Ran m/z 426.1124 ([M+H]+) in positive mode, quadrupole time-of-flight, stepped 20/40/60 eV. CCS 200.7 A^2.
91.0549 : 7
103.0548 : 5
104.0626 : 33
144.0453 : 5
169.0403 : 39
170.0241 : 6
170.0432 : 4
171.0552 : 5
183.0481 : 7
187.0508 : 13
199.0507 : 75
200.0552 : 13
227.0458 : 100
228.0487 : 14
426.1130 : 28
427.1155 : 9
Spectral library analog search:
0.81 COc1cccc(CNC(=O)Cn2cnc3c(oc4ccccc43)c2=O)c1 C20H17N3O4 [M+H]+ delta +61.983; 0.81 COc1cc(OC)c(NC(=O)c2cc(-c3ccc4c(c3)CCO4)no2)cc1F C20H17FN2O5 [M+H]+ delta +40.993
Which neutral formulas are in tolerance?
C19H13F2N7O3 (+0.8 ppm), C21H19N3O5S (+1.4 ppm), C19H21FNO7P (+2.7 ppm), C16H17ClFN7O4 (+8.6 ppm); 226 CHNOPSFCl formulas within 10 ppm
Formula:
C21H19N3O5S
Deduced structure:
CS(=O)(=O)CC(NC(=O)Cn1cnc2c(oc3ccccc32)c1=O)c1ccccc1
